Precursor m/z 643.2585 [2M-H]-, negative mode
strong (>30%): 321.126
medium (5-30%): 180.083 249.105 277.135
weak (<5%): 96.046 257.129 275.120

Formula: C16H19FN2O4
Fragments: 321.126 C16H18FN2O4-; 249.105 C13H14FN2O2-; 180.083 C10H11FNO-
Smiles: O=C(O)C1CCCN1C(=O)c1ccc(N2CCOCC2)c(F)c1
Instrument: Bruker timsTOF Pro 2
Collision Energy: 20/40/60 eV combined
Ccs: 241.1
